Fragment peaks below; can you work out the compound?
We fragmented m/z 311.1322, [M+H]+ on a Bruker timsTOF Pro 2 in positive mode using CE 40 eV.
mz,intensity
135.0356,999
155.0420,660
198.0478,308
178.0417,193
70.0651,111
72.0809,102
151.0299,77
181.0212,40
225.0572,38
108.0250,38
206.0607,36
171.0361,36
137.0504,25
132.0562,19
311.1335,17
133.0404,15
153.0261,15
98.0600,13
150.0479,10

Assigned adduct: [M+H]+. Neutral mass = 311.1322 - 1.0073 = 310.1249 Da.
Of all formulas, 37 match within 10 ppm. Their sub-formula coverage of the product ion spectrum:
C15H20FN2O2P +0.9 ppm, 99%
C9H22N6O2S2 +1.2 ppm, 90%
C14H16F2N4O2 +2.6 ppm, 99%
C11H23ClN4O2S +6.1 ppm, 87%
Candidate C14H16F2N4O2 preferred (+2.6 ppm, RDBE 8); candidates such as C15H20FN2O2P achieve the same coverage only with more heteroatom kinds.
So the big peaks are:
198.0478 C8H6F2N3O+, loss of C6H11NO
181.0212 C8H3F2N2O+, loss of C6H14N2O
178.0417 C8H5FN3O+, loss of C6H12FNO
72.0809 C4H10N+, loss of C10H7F2N3O2
70.0651 C4H8N+, loss of C10H9F2N3O2
Cleaved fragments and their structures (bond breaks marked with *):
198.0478 *c1nc(-c2ccc(C(F)F)nc2)no1
72.0809 *NC(*)C(C)C
70.0651 *NC(*)C(C)C
It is N-[(1R)-1-{3-[6-(difluoromethyl)pyridin-3-yl]-1,2,4-oxadiazol-5-yl}-2-methylpropyl]acetamide, C14H16F2N4O2; SMILES string n1cc(-c2noc(C(NC(C)=O)C(C)C)n2)ccc1C(F)F.
